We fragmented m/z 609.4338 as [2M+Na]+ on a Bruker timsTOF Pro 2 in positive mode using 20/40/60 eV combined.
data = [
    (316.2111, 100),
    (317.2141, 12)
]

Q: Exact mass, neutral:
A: 293.2216
Q: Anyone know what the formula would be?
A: C15H27N5O
Q: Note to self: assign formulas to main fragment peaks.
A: 316.2111 C15H27N5NaO+
